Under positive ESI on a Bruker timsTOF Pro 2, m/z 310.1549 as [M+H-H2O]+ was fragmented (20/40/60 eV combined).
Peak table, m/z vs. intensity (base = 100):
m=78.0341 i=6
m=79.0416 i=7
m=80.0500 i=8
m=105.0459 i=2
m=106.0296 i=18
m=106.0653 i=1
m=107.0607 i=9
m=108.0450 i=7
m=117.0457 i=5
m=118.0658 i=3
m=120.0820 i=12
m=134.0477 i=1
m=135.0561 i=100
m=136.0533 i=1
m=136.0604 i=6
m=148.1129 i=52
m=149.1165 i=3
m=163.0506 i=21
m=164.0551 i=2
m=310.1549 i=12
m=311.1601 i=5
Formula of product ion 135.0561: C7H7N2O+
Loss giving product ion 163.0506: C10H13N
Neutral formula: C18H21N3O3
Compound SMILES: Cc1ccccc1CN(C)C(=O)Cn1cnc2c(c1=O)COCC2
